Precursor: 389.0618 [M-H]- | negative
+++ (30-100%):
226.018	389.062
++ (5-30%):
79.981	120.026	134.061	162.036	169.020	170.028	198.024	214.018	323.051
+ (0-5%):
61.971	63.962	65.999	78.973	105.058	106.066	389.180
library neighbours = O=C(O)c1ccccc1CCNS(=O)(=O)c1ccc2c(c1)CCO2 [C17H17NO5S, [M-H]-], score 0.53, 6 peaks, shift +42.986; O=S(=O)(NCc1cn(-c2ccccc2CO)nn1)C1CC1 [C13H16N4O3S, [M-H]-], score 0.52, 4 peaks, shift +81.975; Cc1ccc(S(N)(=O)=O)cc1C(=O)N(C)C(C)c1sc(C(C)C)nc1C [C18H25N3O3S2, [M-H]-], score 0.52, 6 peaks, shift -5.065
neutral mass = 390.0686
formula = C18H15FN2O5S
groups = ester, sulfonamide, benzene ring, aryl fluoride
smiles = Cc1ccc(S(N)(=O)=O)cc1C(=O)OCc1ncc(-c2ccc(F)cc2)o1
instrument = Bruker timsTOF Pro 2
collision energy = stepped 20/40/60 eV
ccs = 187.1
